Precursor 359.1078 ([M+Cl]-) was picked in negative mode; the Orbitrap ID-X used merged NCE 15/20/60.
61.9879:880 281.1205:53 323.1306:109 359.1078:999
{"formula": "C18H17FN4O", "precursor_ion": "C18H17ClFN4O-", "fragments": "323.1306 C18H16FN4O-, 281.1205 C16H14FN4-", "neutral_losses": "ClH (hydrogen chloride) to 323.1306", "groups": "amide; benzene ring; pyridine; pyrazole; aryl fluoride", "smiles": "C(NC(=O)Cc1ccc(F)cc1)c1cncc(-c2ccnn2C)c1"}
